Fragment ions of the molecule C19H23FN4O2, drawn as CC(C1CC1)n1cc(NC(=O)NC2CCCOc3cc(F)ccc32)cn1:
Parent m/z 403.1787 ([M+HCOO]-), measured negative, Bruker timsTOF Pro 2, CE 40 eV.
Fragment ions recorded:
high (>30%) at m/z 81.034 [C5H5O-] / 111.025 [C6H4FO-] / 150.103 [C8H12N3-].
mid (5-30%) at m/z 138.036 [C7H5FNO-] / 139.018 / 163.056 [C10H8FO-] / 178.032 [C9H5FNO2-] / 180.083 [C10H11FNO-] / 206.064 [C11H9FNO2-].
low (<5%) at m/z 108.021 [C4H2N3O-] / 357.172 [C19H22FN4O2-].
Collision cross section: 205.3
